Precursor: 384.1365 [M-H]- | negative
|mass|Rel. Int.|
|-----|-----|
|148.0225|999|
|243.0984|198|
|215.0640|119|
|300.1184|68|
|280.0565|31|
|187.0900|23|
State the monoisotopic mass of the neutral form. 385.1436. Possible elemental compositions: C18H22F3N3OS (+0.5 ppm), C17H33Cl2NS2 (+1.6 ppm), C18H28ClN3S2 (+6.4 ppm), C15H26F3N3OS2 (-8.2 ppm); 104 CHNOPSFCl formulas within 10 ppm. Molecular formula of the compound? C18H22F3N3OS. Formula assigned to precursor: C18H21F3N3OS-. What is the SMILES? Cc1ccc2sc(CN3CCCC(CNC(=O)CC(F)(F)F)C3)nc2c1. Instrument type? Bruker timsTOF Pro 2. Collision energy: 40 eV. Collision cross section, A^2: 198.1.
